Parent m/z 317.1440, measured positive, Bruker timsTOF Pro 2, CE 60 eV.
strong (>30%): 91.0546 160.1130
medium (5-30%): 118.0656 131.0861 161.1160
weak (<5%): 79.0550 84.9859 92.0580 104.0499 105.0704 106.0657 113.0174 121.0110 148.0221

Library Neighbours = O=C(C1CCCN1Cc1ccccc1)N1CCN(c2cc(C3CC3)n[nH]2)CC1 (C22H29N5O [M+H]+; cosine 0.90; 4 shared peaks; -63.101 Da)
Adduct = [M+H]+
Formula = C16H20N4OS
Rdbe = 9
Smiles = CCc1nnc(NC(=O)C(c2ccccc2)N2CCCC2)s1
Name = N-(5-ethyl-1,3,4-thiadiazol-2-yl)-2-phenyl-2-(pyrrolidin-1-yl)acetamide
